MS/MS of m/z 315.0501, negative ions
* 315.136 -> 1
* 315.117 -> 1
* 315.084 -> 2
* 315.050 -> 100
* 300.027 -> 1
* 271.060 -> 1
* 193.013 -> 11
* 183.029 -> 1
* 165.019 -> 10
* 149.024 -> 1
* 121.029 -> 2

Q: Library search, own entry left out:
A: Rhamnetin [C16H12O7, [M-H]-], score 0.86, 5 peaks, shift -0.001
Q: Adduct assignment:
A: [M-H]-
Q: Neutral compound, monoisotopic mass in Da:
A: 316.0583
Q: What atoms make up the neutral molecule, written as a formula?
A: C16H12O7
Q: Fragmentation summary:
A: 193.013 C9H5O5-, 165.019 C8H5O4-
Q: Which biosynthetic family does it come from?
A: Shikimates and Phenylpropanoids / Flavonoids
Q: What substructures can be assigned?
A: phenol; methoxy; benzene ring
Q: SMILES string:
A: COc1cc(O)cc2oc(-c3ccc(O)c(O)c3)c(O)c(=O)c12
Q: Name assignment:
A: Azaleatin
Q: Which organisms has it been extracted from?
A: Rhododendron luteum, Rhododendron dauricum, Carya illinoinensis, among others
Q: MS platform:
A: Orbitrap ID-X
Q: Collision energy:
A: 20% (normalized)
